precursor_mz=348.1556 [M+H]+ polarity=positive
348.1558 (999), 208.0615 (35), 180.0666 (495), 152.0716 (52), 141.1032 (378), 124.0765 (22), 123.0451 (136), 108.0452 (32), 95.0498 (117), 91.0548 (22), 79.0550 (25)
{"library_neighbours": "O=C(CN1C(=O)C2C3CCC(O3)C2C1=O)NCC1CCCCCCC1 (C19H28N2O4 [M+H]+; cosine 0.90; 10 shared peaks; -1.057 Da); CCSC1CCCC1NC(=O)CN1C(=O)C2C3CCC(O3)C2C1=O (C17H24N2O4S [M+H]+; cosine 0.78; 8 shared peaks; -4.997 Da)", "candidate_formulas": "C16H27FNO2PS (-0.3 ppm), C17H21N3O5 (+0.6 ppm), C10H18F5N7O (-2.8 ppm); 61 CHNOPSFCl formulas within 10 ppm", "formula": "C17H21N3O5", "fragments": "180.0666 C9H10NO3+; 141.1032 C7H13N2O+; 123.0451 C7H7O2+", "smiles": "O=C(CN1C(=O)C2C3CCC(O3)C2C1=O)N1CCN2C(=O)CCC2C1", "instrument": "Bruker timsTOF Pro 2", "collision_energy": "20/40/60 eV combined", "ccs": "176.8"}
